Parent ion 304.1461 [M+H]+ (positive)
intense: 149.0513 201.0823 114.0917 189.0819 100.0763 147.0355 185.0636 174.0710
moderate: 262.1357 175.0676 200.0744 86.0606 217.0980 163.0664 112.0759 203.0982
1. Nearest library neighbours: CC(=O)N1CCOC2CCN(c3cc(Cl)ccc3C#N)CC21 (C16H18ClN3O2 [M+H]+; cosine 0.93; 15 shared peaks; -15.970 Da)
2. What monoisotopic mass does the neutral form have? 303.1383
3. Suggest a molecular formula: C16H18FN3O2
4. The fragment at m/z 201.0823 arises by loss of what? C4H9NO2
5. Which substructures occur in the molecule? amide, aniline nitrogen, nitrile, benzene ring, piperidine, morpholine, aryl fluoride
6. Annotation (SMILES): CC(=O)N1CCOC2CCN(c3ccc(F)cc3C#N)CC21
7. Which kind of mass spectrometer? Bruker timsTOF Pro 2
8. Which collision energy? 40 eV
9. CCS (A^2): 164.3
